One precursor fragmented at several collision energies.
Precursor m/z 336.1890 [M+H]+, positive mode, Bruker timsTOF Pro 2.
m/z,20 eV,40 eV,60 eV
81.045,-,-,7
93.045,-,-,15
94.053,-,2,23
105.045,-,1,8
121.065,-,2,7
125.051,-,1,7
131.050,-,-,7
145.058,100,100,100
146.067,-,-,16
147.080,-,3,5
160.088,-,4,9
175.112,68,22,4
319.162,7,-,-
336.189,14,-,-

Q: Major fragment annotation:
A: 175.112 C12H15O+, 145.058 C6H7F2N2+, 94.053 C5H6N2+, 93.045 C5H5N2+
Q: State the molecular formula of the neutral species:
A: C18H23F2N3O
Q: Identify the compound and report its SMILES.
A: FC(F)Cn1cc(CNCC2CCCc3cc(OC)ccc32)cn1
Q: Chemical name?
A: {[1-(2,2-difluoroethyl)-1H-pyrazol-4-yl]methyl}[(6-methoxy-1,2,3,4-tetrahydronaphthalen-1-yl)methyl]amine
